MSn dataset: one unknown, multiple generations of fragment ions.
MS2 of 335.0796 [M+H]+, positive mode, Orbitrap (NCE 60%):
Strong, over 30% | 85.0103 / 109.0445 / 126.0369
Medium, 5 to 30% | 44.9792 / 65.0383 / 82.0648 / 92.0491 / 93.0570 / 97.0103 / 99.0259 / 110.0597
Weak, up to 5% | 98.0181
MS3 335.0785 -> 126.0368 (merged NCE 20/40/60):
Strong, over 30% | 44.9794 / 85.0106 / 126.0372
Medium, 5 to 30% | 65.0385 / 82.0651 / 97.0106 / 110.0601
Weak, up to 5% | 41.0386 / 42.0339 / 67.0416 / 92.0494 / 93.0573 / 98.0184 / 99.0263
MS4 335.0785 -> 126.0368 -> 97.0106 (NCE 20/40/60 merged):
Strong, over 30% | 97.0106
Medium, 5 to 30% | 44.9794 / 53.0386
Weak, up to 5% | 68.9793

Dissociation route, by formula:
C15H16FN4S2+ -(C9H8FN3S)-> C6H8NS+ -(CH3N)-> C5H5S+
{"formula": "C15H15FN4S2", "smiles": "Cc1ccsc1CNn1cnnc1SCc1ccccc1F"}
